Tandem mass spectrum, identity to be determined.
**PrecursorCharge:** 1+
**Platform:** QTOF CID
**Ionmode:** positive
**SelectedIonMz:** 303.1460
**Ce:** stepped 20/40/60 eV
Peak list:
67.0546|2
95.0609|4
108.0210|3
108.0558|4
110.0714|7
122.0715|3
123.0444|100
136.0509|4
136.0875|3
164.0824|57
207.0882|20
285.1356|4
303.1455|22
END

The [M+H]+ assignment implies a neutral mass of 303.1460 - 1.0073 = 302.1387 Da.
formula_candidates=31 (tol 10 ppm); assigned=C15H18N4O3; error=+2.8 ppm; rdbe=9
Identify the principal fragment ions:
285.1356 C15H17N4O2+, loss of water (H2O)
207.0882 C9H11N4O2+, loss of C6H8O
164.0824 C8H10N3O+, loss of C7H9NO2
123.0444 C7H7O2+, loss of C8H12N4O
110.0714 C5H8N3+, loss of C10H11NO3
Fragment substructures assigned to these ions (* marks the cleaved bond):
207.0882 *C(=O)NC1CCN(c2cnn(C)c2)C1=O
164.0824 *C1CCN(c2cnn(C)c2)C1=O
123.0444 *C(=O)c1ccc(CC)o1
110.0714 *CN(*)c1cnn(C)c1
Result: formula C15H18N4O3, SMILES CCc1ccc(C(=O)NC2CCN(c3cnn(C)c3)C2=O)o1
